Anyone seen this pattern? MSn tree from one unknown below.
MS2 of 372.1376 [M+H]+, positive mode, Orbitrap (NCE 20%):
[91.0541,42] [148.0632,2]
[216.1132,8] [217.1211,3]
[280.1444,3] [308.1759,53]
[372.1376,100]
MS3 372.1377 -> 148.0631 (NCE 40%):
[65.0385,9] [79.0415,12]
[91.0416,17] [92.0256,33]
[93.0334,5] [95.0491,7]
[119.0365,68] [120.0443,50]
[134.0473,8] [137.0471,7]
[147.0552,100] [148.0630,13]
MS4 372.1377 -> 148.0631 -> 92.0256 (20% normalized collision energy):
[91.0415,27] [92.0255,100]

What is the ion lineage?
C19H22N3O3S+ -(C11H14NO2S)-> C8H8N2O+ -(C2H4N2)-> C6H4O+
- State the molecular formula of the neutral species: C19H21N3O3S
- What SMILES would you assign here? CN(C1CCN(c2nc3ccccc3o2)C1)S(=O)(=O)Cc1ccccc1
- What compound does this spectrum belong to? N-[1-(1,3-benzoxazol-2-yl)pyrrolidin-3-yl]-N-methyl-1-phenylmethanesulfonamide
